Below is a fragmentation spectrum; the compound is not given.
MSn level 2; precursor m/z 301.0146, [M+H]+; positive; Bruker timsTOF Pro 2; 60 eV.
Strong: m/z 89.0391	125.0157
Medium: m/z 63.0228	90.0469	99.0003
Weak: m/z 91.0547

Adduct [M+H]+ -> M = 301.0146 - 1.0073 = 300.0073 Da
Accurate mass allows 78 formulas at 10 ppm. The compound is C12H10Cl2N2O3 (+1.6 ppm, 8 rings plus double bonds).
Peak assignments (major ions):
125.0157 C7H6Cl+, loss of C5H5ClN2O3; chlorobenzyl
99.0003 C5H4Cl+, loss of C7H7ClN2O3
91.0547 C7H7+, loss of C5H4Cl2N2O3; benzyl/tropylium
90.0469 C7H6+, loss of C5H5Cl2N2O3
89.0391 C7H5+, loss of C5H6Cl2N2O3
Identified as COc1cccc(Cl)c1Cn1cc(Cl)c(=O)[nH]c1=O (molecular formula C12H10Cl2N2O3).
